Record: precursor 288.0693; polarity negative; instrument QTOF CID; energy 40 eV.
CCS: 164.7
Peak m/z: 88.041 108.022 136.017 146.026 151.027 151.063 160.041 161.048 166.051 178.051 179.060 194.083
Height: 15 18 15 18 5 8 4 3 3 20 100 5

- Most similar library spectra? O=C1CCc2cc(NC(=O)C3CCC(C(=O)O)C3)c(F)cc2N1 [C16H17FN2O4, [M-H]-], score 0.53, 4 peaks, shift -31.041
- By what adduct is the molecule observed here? [M-H]-
- Formula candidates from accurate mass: C12H13F2NO5 (+1.4 ppm), C7H17ClFN5O2S (-3.4 ppm), C9H20ClNO5S (+5.2 ppm), C10H21ClFNOS2 (+9.9 ppm); 38 CHNOPSFCl formulas within 10 ppm
- What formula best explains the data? C12H13F2NO5
- Identify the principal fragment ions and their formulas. 194.083 C10H12NO3-, 178.051 C9H8NO3-, 88.041 C3H6NO2-
- Candidate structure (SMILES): COc1cccc(C(=O)NC(C)C(=O)O)c1OC(F)F
